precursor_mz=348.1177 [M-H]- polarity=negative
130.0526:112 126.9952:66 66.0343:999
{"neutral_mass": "349.1249", "formula": "C20H19N3OS", "fragments": "66.0343 C4H4N-", "groups": "amide, benzene ring, indole, thiophene", "smiles": "c1sccc1C(CC(=O)Nc1ccc2c(ccn2C)c1)n1cccc1", "instrument": "Orbitrap ID-X", "collision_energy": "60% (normalized)"}
